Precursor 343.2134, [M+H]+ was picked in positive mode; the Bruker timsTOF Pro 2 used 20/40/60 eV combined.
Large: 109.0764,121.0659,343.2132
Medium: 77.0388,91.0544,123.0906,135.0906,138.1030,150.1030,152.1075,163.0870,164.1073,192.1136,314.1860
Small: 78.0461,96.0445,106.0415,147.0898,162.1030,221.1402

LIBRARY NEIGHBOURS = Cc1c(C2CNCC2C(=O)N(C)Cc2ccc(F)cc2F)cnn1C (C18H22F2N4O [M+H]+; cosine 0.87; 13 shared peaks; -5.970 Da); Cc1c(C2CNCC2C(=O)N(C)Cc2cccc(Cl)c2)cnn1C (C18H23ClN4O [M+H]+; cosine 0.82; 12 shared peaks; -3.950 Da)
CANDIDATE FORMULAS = C13H32Cl2N6 (-1.2 ppm), C19H26N4O2 (+1.6 ppm), C14H27ClN8 (+4.1 ppm), C11H31ClN8S (-5.8 ppm); 33 CHNOPSFCl formulas within 10 ppm
FORMULA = C19H26N4O2
FRAGMENTS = 314.1860 C18H24N3O2+; 192.1136 C10H14N3O+; 150.1030 C8H12N3+; 138.1030 C7H12N3+; 123.0906 C7H11N2+; 121.0659 C8H9O+; 109.0764 C6H9N2+; 91.0544 C7H7+
DIAGNOSTIC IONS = 91.0544 = benzyl/tropylium
GROUPS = amide; methoxy; secondary amine; benzene ring; pyrrolidine; pyrazole
SMILES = COc1cccc(CN(C)C(=O)C2CNCC2c2cnn(C)c2C)c1
